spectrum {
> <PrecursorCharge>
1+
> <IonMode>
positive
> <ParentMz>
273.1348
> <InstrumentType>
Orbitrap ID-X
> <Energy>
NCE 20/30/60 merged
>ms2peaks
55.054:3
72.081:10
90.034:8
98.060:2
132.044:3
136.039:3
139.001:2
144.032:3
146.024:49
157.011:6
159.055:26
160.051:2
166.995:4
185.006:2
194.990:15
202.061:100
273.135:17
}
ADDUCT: [M+H]+
FRAGMENTS: 202.061 C10H8N3O2+; 159.055 C9H7N2O+; 72.081 C4H10N+
FORMULA: C14H16N4O2
RDBE: 9
SMILES: Cc1nnc(-c2ccc(NC(=O)N3CCCC3)cc2)o1
